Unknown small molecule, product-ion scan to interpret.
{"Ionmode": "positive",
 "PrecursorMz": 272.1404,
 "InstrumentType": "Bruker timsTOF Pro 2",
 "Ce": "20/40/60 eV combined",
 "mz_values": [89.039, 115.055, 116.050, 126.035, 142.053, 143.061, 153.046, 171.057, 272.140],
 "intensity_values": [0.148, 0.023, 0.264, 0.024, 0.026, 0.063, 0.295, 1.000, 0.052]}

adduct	[M+H]+
neutral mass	271.1321
formula	C15H17N3O2
smiles	O=C(NCC1CCCO1)c1ccccc1-c1cn[nH]c1
name	N-[(oxolan-2-yl)methyl]-2-(1H-pyrazol-4-yl)benzamide
